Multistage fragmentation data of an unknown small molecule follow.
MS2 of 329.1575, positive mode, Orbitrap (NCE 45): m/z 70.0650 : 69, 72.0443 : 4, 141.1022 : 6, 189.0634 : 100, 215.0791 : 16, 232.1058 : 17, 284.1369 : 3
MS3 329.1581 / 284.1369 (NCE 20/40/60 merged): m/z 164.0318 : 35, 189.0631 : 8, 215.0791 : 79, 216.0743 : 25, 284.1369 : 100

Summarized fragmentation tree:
C15H20F3N4O+, minus CH3NO gives C14H17F3N3+
What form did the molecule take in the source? [M+H]+. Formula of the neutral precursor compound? C15H19F3N4O. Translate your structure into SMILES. O=C1NCCCC1N1CCN(c2ccc(C(F)(F)F)cn2)CC1.
